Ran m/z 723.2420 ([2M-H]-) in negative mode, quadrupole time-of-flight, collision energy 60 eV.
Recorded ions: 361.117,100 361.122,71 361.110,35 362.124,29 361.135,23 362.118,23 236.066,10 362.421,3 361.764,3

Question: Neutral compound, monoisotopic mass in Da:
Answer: 362.1242
Question: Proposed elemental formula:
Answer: C19H17F3N2O2
